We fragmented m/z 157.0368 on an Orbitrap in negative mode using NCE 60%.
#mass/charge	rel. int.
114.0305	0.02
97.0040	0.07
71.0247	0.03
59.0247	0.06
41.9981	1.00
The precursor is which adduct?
[M-H]-
Provide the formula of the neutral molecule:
C4H6N4O3
What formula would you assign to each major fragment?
97.0040 C3HN2O2-; 71.0247 C2H3N2O-; 59.0247 CH3N2O-; 41.9981 CNO-
Which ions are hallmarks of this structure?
41.9981 = cyanate
In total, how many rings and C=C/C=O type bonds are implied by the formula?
4
NPClassifier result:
Alkaloids / Pseudoalkaloids
Structure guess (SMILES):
NC(=O)NC1NC(=O)NC1=O
Compound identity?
allantoin
